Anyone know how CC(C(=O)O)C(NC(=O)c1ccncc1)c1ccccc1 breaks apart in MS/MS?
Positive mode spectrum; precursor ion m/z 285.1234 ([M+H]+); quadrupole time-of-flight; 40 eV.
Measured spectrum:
major (30-100%) | 79.0422 [C5H5N+]	123.0563 [C6H7N2O+]	211.0876 [C13H11N2O+]	80.0495 [C5H6N+]
moderate (5-30%) | 106.0659 [C7H8N+]	149.0357	107.0373 [C6H5NO+]	95.0614 [C5H7N2+]	183.0926 [C12H11N2+]	107.0497
minor (0-5%) | 105.0458 [C6H5N2+]	168.0816	91.0553 [C7H7+]	121.0408 [C6H5N2O+]
